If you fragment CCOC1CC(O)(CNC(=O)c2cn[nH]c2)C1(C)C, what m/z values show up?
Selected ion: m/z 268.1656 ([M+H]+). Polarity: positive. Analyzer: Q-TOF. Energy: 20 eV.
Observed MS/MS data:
110.097 100
95.025 49
111.081 28
204.114 27
156.139 21
93.070 17
139.112 13
112.051 12
